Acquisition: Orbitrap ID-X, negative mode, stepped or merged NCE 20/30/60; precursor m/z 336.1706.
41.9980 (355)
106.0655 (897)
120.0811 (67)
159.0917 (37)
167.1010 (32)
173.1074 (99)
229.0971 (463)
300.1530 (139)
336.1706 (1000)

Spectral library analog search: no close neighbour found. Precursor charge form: [M-H]-. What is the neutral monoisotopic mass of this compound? 337.1790. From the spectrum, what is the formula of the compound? C20H23N3O2. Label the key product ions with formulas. 229.0971 C13H13N2O2-; 173.1074 C11H13N2-; 159.0917 C10H11N2-; 120.0811 C8H10N-; 106.0655 C7H8N-; 41.9980 CNO-. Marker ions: 41.9980 = cyanate. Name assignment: 3-[1-(3,4-DIMETHYLPHENYL)-2-OXOPYRROLIDIN-3-YL]-1-(2-METHYLPHENYL)UREA. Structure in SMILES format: Cc1ccc(N2CCC(NC(=O)Nc3ccccc3C)C2=O)cc1C.
